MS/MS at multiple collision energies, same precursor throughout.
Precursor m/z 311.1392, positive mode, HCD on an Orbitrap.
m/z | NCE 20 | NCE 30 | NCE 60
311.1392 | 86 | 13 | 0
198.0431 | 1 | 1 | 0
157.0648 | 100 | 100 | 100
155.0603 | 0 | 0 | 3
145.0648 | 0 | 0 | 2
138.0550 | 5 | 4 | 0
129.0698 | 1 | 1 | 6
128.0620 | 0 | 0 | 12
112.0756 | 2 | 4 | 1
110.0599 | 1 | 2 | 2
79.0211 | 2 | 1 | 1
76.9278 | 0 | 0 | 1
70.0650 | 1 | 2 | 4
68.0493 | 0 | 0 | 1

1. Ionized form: [M+H]+
2. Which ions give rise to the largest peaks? 157.0648 C11H9O+; 128.0620 C10H8+
3. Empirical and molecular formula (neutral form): C18H18N2O3
4. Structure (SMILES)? Cc1noc(C)c1CC(=O)NCc1ccc(-c2ccoc2)cc1
